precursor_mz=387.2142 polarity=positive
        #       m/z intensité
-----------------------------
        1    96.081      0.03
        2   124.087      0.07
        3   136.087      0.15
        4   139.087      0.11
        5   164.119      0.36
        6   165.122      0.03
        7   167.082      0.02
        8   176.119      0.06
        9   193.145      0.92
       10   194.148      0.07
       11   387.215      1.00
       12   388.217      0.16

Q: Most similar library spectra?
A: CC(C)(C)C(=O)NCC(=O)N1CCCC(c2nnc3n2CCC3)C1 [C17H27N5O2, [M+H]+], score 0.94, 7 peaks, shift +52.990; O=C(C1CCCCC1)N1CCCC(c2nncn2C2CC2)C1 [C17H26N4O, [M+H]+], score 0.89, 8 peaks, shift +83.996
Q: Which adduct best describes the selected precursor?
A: [M+H]+
Q: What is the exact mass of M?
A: 386.2066
Q: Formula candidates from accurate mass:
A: C19H26N6O3 (+0.7 ppm), C18H31ClN4O3 (-4.0 ppm), C19H31FN2O3S (+7.7 ppm); 74 CHNOPSFCl formulas within 10 ppm
Q: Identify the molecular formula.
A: C19H26N6O3
Q: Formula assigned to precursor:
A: C19H27N6O3+
Q: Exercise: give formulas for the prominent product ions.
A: 193.145 C10H17N4+, 176.119 C10H14N3+, 164.119 C9H14N3+, 139.087 C7H11N2O+, 136.087 C7H10N3+, 124.087 C6H10N3+
Q: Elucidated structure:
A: O=C(CN1C(=O)NC2(CCCC2)C1=O)N1CCCC(c2nnc3n2CCC3)C1
Q: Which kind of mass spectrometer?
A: Bruker timsTOF Pro 2
Q: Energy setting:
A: 20/40/60 eV combined
Q: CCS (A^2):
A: 190.0
